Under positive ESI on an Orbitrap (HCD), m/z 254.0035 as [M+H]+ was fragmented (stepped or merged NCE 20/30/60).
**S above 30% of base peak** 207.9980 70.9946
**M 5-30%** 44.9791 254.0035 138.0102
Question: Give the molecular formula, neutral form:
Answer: C11H8ClNO2S
Question: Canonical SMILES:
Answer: O=C(O)Cc1csc(-c2ccccc2Cl)n1
